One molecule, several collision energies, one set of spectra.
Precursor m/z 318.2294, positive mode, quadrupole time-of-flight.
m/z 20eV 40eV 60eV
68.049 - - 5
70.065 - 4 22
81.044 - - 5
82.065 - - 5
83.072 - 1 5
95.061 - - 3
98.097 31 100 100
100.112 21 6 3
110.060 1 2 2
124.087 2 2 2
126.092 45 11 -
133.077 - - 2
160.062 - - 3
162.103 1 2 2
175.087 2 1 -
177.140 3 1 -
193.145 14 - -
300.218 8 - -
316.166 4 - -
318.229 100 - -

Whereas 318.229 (C17H28N5O+) is the most intense fragment under gentle conditions, 98.097 (C6H12N+) prevails under harsh ones.
{"adduct": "[M+H]+", "fragments": "193.145 C10H17N4+; 126.092 C7H12NO+; 100.112 C6H14N+; 98.097 C6H12N+; 70.065 C4H8N+", "formula": "C17H27N5O", "smiles": "CCN(CC(=O)N1CCC(N(C)Cc2ncccn2)C1)C1CC1", "name": "2-[cyclopropyl(ethyl)amino]-1-(3-{methyl[(pyrimidin-2-yl)methyl]amino}pyrrolidin-1-yl)ethan-1-one"}
